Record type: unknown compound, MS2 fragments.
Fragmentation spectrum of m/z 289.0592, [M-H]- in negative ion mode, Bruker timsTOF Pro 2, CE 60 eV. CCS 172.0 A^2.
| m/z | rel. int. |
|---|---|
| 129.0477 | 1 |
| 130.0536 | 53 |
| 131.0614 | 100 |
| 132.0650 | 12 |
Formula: C13H14N4S2
Smiles: Cc1ccc(Nc2nnc(SCCCC#N)s2)cc1
Name: 4-({5-[(4-methylphenyl)amino]-1,3,4-thiadiazol-2-yl}sulfanyl)butanenitrile
